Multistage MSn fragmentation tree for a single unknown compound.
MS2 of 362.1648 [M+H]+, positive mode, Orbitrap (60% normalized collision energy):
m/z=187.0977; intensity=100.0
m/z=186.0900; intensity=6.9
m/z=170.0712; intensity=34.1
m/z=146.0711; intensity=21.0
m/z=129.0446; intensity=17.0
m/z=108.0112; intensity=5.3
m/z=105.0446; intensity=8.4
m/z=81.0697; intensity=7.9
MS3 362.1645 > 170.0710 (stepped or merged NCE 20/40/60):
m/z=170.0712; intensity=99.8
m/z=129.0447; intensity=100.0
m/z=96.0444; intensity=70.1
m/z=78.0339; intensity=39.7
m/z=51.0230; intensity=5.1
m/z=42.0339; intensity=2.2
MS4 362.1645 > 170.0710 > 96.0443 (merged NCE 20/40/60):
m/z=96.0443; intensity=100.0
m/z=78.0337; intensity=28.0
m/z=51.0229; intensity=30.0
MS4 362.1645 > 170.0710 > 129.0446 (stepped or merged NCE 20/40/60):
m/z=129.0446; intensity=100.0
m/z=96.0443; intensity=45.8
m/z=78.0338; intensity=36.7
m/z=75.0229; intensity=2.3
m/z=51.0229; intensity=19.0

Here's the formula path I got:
C17H24N5O2S+ -(C7H16N2O2S)-> C10H8N3+ -(C2H3N)-> C8H5N2+
Formula	C17H23N5O2S
Smiles	Cc1nc(NC2CCCC2CNS(C)(=O)=O)cc(-c2ccccn2)n1
